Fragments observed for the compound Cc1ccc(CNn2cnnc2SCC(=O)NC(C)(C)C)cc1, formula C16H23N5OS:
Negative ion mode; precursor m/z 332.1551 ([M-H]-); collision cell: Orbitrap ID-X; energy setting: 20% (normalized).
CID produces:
mass,RelativeIntensity
213.0816,1000
139.9922,117
144.0486,112
219.0710,81
